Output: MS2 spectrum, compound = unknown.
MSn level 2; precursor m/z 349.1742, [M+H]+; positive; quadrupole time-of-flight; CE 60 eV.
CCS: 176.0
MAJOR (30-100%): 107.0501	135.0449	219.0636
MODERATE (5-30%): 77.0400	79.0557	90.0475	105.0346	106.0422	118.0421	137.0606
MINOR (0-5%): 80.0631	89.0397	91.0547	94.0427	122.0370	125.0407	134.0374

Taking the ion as [M+H]+, the neutral mass is 349.1742 - 1.0073 = 348.1669 Da.
10 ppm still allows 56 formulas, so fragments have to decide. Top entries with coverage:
C11H21FN8O4 -0.2 ppm, 100%
C12H25N6O4P -1.6 ppm, 100%
C16H23F3N2O3 +2.4 ppm, 100%
C12H22F2N8S +3.7 ppm, 100%
C19H22F2N2O2 +5.7 ppm, 100%
Coverage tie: C16H23F3N2O3 and C11H21FN8O4. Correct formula C16H23F3N2O3, mass error +2.4 ppm, RDBE 5.
Formulas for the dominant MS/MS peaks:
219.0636 C10H10F3O2+, loss of C6H14N2O
91.0547 C7H7+, loss of C9H17F3N2O3; benzyl/tropylium
Cleaved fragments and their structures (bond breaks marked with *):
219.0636 *Cc1ccc(OCC(F)(F)F)c(OC)c1
Result: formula C16H23F3N2O3, SMILES COc1cc(CNCC2CN(C)CCO2)ccc1OCC(F)(F)F
